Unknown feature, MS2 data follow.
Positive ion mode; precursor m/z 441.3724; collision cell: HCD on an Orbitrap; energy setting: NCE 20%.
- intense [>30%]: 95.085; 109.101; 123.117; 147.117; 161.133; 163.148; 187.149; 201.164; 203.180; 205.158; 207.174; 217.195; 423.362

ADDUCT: [M+H-2H2O]+
FORMULA: C30H52O4
SMILES: CC(C)=CCCC(C)(O)C1CCC2(C)C1C(O)CC1C3(C)CCC(O)C(C)(C)C3C(O)CC12C
NAME: Protopanaxatriol
